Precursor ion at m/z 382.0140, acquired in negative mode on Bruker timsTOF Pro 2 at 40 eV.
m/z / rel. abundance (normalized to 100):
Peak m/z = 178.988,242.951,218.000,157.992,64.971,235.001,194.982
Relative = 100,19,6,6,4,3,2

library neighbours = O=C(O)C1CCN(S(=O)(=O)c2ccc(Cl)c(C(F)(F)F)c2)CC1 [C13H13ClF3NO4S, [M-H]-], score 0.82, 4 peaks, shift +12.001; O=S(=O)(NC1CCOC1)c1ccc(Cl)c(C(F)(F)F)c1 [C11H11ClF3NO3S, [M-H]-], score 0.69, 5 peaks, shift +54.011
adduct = [M-H]-
neutral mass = 383.0206
formula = C14H13ClF3NO4S
fragments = 242.951 C7H3ClF3O2S-; 178.988 C7H3ClF3-; 157.992 C5H4NO3S-; 64.971 HO2S-
smiles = COCC(NS(=O)(=O)c1ccc(Cl)cc1C(F)(F)F)c1ccco1
